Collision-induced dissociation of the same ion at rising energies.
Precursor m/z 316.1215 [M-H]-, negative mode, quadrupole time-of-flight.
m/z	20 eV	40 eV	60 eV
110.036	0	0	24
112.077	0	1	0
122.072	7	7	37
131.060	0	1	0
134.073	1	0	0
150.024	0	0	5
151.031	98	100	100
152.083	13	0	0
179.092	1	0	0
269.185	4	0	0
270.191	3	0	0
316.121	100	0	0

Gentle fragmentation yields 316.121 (C15H15FN5O2-) as the main ion, while stronger fragmentation makes 151.031 (C7H4FN2O-) the main ion.
Question: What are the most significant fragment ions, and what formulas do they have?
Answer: 152.083 C7H10N3O-; 151.031 C7H4FN2O-; 122.072 C6H8N3-; 110.036 C4H4N3O-
Question: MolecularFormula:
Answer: C15H16FN5O2
Question: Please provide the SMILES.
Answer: Cc1nnc(C2OCCC2CNc2nc3cccc(F)c3o2)[nH]1
